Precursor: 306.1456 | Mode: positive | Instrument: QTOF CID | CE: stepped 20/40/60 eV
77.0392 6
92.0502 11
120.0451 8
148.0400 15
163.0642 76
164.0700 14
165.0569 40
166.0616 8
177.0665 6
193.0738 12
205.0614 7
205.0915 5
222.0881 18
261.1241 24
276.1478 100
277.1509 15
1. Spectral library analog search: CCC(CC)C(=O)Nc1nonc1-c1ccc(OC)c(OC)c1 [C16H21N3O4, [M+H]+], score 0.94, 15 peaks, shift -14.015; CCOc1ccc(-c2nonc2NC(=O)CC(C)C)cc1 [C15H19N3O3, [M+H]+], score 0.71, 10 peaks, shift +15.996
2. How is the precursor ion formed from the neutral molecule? [M+H]+
3. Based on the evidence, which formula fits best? C15H19N3O4
4. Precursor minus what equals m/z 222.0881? C5H8O
5. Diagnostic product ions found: 77.0392 = phenyl
6. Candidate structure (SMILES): c1c(-c2nonc2NC(=O)CCCC)ccc(OC)c1OC
